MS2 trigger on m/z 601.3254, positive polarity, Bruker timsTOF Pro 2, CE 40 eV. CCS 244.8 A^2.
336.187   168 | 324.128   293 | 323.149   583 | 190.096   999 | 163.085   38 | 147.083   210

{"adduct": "[2M+H]+", "formula": "C16H20N4O2", "precursor_ion": "C32H41N8O4+", "fragments": "190.096 C10H12N3O+", "smiles": "Cc1ccccc1-c1nc(CNC(=O)NC2CC(C)C2)no1"}
